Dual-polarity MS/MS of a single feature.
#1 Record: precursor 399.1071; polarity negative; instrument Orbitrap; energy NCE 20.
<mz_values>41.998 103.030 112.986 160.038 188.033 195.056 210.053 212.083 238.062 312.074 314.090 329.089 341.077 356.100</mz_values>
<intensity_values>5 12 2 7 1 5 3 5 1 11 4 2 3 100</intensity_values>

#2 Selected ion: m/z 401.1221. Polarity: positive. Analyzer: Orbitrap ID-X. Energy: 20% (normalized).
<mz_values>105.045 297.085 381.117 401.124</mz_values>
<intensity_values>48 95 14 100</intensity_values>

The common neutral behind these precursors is 400.1144 from 399.1071 as [M-H]-; 400.1148 from 401.1221 as [M+H]+.
Q: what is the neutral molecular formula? C20H15F3N4O2
Peak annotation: from the [M+H]+ precursor, 381.117 C20H15F2N4O2+, 297.085 C14H12F3N2O2+, 105.045 C6H5N2+
Chemical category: Benzenoids > Benzene and substituted derivatives > Trifluoromethylbenzenes
Translate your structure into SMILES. CC(=O)C1=C(C)N(c2cccc(C(F)(F)F)c2)C(=O)NC1c1ccc(C#N)nc1
